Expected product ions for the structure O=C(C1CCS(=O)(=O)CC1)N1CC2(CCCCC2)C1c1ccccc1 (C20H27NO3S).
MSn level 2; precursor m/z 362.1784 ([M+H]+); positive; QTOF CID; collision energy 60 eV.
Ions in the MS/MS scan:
# Big peaks, >30%
67.055 [C5H7+]	91.055 [C7H7+]	117.070 [C9H9+]	133.032 [C5H9O2S+]
# Mid-size peaks, 5-30%
69.071 [C5H9+]	79.055 [C6H7+]	81.071 [C6H9+]	105.070 [C8H9+]	115.055 [C9H7+]	127.055 [C10H7+]	128.063 [C10H8+]	129.070 [C10H9+]	143.086 [C11H11+]	161.027 [C6H9O3S+]
# Small peaks, <5%
65.039 [C5H5+]	77.039 [C6H5+]
